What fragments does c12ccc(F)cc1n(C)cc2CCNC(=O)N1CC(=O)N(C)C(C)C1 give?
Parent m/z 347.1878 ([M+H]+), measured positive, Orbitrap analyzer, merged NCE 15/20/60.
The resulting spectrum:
Small [<5%]: 42.034 [C2H4N+]	70.065 [C4H8N+]	100.076 [C5H10NO+]	109.045 [C7H6F+]	135.061
Medium [5-30%]: 58.065 [C3H8N+]	72.081 [C4H10N+]	101.107 [C5H13N2+]	127.087 [C6H11N2O+]	219.093 [C12H12FN2O+]	347.187 [C18H24FN4O2+]
Large [>30%]: 129.102 [C6H13N2O+]	161.064 [C10H8FN+]	176.087 [C11H11FN+]
